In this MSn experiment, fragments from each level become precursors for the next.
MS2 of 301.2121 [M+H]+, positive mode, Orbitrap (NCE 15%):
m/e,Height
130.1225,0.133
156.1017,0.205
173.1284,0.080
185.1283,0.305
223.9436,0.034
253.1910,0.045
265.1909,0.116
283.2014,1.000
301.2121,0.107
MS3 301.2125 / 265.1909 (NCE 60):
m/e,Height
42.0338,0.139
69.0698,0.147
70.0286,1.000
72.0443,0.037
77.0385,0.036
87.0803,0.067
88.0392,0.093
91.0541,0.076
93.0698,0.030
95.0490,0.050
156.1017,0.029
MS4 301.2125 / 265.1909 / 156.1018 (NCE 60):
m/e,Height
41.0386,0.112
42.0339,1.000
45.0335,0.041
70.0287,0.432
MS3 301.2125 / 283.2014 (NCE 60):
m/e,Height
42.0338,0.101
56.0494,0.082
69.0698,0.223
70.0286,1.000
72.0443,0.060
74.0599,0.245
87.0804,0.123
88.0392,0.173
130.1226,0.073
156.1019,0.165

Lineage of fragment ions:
C15H29N2O4+, minus H4O2 gives C15H25N2O2+, minus C7H11N gives C8H14NO2+
C15H29N2O4+, minus H2O gives C15H27N2O3+
formula	C15H28N2O4
smiles	CC(C)C1CN(C(=O)NCCC2(O)CCOCC2)CCO1
